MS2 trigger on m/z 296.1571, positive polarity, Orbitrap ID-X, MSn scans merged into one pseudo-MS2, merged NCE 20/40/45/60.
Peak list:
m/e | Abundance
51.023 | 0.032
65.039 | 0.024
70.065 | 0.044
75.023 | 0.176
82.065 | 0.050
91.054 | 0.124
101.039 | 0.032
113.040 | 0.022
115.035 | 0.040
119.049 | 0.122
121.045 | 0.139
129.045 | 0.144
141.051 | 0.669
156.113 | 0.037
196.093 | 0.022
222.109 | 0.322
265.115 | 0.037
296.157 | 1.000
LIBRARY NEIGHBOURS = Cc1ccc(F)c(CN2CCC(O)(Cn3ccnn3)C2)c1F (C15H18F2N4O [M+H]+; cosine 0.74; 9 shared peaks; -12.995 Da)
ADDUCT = [M+H]+
CANDIDATE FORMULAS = C15H19F2N3O (+0.7 ppm), C10H25N5OS2 (-0.8 ppm), C9H21N5O6 (+2.2 ppm); 9 CHNOPSFCl formulas within 5 ppm
FORMULA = C15H19F2N3O
FRAGMENTS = 222.109 C13H14F2N+; 141.051 C8H7F2+; 121.045 C8H6F+; 91.054 C7H7+; 75.023 C6H3+
GROUPS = tertiary amine, urea, benzene ring, piperidine, aryl fluoride
SMILES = CN1C(=O)NC2CN(CCc3ccc(F)c(F)c3)CCC21
